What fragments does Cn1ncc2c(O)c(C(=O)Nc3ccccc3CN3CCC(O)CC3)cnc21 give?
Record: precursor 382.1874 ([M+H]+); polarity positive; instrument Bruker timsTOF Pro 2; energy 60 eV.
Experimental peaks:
-----
m/z: 77.040; Int: 0.08,
m/z: 79.056; Int: 0.03,
m/z: 93.046; Int: 0.06,
m/z: 104.050; Int: 0.04,
m/z: 106.066; Int: 0.48,
m/z: 120.054; Int: 0.06,
m/z: 132.045; Int: 0.64,
m/z: 134.072; Int: 0.03,
m/z: 148.052; Int: 0.09,
m/z: 162.067; Int: 0.37,
m/z: 176.047; Int: 1.00,
m/z: 237.114; Int: 0.03
-----
Ion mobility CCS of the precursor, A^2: 194.4
